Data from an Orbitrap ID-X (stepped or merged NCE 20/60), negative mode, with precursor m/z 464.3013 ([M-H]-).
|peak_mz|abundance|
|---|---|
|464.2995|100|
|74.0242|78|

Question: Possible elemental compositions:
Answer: C26H43NO6 (-1.0 ppm), C20H44N5O5P (+1.2 ppm), C19H40F5N5O2 (-3.5 ppm), C22H39N7O4 (+4.8 ppm); 22 CHNOPSFCl formulas within 5 ppm
Question: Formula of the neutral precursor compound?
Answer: C26H43NO6
Question: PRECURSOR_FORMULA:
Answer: C26H42NO6-
Question: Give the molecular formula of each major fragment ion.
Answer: 74.0242 C2H4NO2-
Question: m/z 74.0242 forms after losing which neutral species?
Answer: C24H38O4
Question: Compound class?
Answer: Steroids and steroid derivatives
Question: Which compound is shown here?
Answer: Gly-beta-MCA
Question: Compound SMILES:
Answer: C(=O)(O)CNC(=O)CCC(C)C1CCC2C3C(O)C(O)C4CC(O)CCC4(C)C3CCC12C
